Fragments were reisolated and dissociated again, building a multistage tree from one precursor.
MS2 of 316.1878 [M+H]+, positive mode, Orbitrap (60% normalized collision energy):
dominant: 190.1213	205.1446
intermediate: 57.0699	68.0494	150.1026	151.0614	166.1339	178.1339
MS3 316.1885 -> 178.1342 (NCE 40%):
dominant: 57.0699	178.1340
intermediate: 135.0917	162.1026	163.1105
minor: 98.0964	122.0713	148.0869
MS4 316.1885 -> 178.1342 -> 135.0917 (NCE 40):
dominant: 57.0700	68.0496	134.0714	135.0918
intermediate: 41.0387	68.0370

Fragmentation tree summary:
C15H22N7O+ -(C5H6N4O)-> C10H16N3+ -(C2H5N)-> C8H11N2+
What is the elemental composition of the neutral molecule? C15H21N7O. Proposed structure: CN(Cc1nnc2n1CCNC2=O)c1ccnc(C(C)(C)C)n1.
